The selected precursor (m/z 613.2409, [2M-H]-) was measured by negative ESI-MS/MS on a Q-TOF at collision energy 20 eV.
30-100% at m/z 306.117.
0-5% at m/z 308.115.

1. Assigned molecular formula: C16H21NO3S
